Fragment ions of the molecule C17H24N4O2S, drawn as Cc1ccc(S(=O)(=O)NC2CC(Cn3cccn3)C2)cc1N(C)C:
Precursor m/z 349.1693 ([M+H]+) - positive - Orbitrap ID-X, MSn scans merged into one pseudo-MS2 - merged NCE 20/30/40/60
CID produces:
strong (>30%): 67.0541 134.0963 135.0915 349.1686
medium (5-30%): 65.0385 69.0445 81.0446 91.0541 93.0696 95.0490 118.0650 119.0727 136.0756 137.0835 152.1069 281.1319
